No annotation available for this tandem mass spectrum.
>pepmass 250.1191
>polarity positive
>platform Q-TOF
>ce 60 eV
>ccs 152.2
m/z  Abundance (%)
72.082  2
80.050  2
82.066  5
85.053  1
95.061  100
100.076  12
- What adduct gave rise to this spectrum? [M+H-NH3]+
- Formula, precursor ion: C12H16N3O3+
- If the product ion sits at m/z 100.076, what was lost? C7H6N2O2
- Based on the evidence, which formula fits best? C12H18N4O3
- What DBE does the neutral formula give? 6
- Any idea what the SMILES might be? CC1OCCN(C(=O)Cc2cnn(C)c2)C1C(N)=O
